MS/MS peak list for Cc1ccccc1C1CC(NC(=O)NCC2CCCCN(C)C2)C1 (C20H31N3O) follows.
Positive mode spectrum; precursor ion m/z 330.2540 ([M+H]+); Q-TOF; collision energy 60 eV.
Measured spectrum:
67.0546(8) = C5H7+;70.0657(9) = C4H8N+;77.0390(8) = C6H5+;91.0545(27) = C7H7+;93.0707(7) = C7H9+;95.0859(17) = C7H11+;103.0548(8) = C8H7+;105.0703(72) = C8H9+;115.0546(35) = C9H7+;117.0701(24) = C9H9+;124.1124(28) = C8H14N+;126.1281(100) = C8H16N+;128.0627(20) = C10H8+;129.0698(33) = C10H9+;130.0780(49) = C10H10+;143.0857(7) = C11H11+;145.1016(19) = C11H13+;169.1341(47) = C9H17N2O+
